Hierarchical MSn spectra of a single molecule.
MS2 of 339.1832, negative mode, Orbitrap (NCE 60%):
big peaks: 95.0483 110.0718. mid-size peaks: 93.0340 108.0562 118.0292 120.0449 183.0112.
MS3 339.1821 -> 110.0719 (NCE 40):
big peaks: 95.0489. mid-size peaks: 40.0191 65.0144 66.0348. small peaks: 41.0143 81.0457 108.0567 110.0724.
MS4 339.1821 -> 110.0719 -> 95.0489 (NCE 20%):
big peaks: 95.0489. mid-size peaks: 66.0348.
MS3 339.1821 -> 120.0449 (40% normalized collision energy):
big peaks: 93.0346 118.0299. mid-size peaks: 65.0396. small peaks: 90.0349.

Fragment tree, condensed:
C19H23N4O2- -(C14H15NO2)-> C5H8N3- -(CH3)-> C4H5N3-
C19H23N4O2- -(C12H17N3O)-> C7H6NO-
{"adduct": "[M-H]-", "formula": "C19H24N4O2", "smiles": "Cc1cc(NC(=O)NC2CC3(CCCC3)Oc3ccccc32)n(C)n1"}
